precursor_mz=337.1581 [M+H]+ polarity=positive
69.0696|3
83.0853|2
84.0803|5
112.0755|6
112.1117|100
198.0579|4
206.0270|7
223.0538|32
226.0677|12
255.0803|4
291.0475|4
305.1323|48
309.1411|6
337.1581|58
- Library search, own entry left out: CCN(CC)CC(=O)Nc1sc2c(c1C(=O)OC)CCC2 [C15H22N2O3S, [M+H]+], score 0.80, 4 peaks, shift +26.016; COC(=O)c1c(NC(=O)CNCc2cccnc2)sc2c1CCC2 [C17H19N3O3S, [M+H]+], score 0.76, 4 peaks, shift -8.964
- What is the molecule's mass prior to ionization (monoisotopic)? 336.1508
- what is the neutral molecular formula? C17H24N2O3S
- Write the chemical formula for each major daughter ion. 305.1323 C16H21N2O2S+, 223.0538 C10H11N2O2S+, 206.0270 C10H8NO2S+, 112.1117 C7H14N+, 112.0755 C6H10NO+
- Which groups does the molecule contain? ester; amide; methoxy; secondary amine; thiophene
- 2D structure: COC(=O)c1c(NC(=O)CNC2CCCCC2)sc2c1CCC2
- Instrument: Orbitrap ID-X
- CE: NCE 20
